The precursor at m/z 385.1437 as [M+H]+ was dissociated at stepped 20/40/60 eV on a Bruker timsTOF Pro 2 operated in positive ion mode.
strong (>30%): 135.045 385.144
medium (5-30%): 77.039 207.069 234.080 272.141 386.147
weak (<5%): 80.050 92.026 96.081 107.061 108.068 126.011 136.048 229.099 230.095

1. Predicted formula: C20H21ClN4O2
2. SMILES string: COc1ccccc1-c1nc(C2CCN(Cc3ncccc3Cl)CC2)no1
